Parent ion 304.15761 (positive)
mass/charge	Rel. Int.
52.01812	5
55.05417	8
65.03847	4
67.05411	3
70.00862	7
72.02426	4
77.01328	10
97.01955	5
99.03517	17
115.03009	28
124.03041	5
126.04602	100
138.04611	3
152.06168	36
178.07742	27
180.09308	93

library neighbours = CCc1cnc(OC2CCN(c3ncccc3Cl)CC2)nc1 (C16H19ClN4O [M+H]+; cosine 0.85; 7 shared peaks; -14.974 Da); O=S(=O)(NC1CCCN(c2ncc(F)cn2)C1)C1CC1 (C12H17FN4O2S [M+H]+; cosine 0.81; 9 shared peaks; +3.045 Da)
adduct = [M+H]+
formula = C15H18FN5O
precursor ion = C15H19FN5O+
fragments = 180.09308 C9H11FN3+; 178.07742 C9H9FN3+; 152.06168 C7H7FN3+; 126.04602 C5H5FN3+; 99.03517 C4H4FN2+
smiles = CCc1cnc(OC2CCN(c3ncc(F)cn3)CC2)nc1
instrument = Orbitrap ID-X, MSn scans merged into one pseudo-MS2
collision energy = stepped or merged NCE 15/20/40/60
